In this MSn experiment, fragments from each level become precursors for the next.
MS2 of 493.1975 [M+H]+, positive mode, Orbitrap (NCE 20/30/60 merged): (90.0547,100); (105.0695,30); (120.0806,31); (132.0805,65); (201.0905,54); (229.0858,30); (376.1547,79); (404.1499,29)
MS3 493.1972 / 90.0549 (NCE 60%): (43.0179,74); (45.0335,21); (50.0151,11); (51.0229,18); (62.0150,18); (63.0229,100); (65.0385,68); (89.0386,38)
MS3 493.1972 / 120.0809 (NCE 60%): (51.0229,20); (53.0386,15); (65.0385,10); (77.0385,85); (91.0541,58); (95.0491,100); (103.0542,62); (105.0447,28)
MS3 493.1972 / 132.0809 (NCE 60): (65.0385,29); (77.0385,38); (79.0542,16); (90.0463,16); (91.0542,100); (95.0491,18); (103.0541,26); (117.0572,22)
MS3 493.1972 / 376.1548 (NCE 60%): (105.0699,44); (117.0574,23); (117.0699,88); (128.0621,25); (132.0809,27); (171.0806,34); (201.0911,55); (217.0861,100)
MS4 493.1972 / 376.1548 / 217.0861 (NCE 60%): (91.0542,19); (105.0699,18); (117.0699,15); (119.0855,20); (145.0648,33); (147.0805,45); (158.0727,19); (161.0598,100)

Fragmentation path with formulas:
C27H29N2O7+, minus C24H21NO5 gives C3H8NO2+
C27H29N2O7+, minus C19H19NO7 gives C8H10N+
C27H29N2O7+, minus C18H19NO7 gives C9H10N+
C27H29N2O7+, minus C4H7NO3 gives C23H22NO4+, minus C10H9NO gives C13H13O3+
{"formula": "C27H28N2O7", "smiles": "Cc1c(OCC(=O)NC(Cc2ccccc2)C(=O)NCCC(=O)O)ccc2c3c(c(=O)oc12)CCC3", "name": "EiM07-17364"}
